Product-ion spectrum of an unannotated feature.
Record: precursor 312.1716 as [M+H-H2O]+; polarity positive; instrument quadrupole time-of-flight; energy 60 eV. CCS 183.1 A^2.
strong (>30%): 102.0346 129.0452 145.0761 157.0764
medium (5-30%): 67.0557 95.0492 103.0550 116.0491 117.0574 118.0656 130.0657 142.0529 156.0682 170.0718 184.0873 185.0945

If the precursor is [M+H-H2O]+, then M = 312.1716 + 17.0033 = 329.1749 Da.
Note: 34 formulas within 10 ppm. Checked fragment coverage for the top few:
C11H23N9OS +0.8 ppm, 91%
C18H23N3O3 +2.9 ppm, 100%
C12H24N7O2P +6.0 ppm, 91%
C11H20FN9O2 +7.6 ppm, 91%
Chosen: C18H23N3O3. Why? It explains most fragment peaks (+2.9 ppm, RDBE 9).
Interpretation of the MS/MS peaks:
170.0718 C10H8N3+, loss of C8H14O2
157.0764 C10H9N2+, loss of C8H13NO2
145.0761 C9H9N2+, loss of C9H13NO2
129.0452 C8H5N2+, loss of C10H17NO2
102.0346 C7H4N+, loss of C11H18N2O2
Candidate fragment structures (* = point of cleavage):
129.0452 *Cc1cn2cccc(*)c2n1
Everything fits c1(C(=O)OC)cccn2cc(CN3CCOCC3C3CCC3)nc12, a C18H23N3O3 molecule.
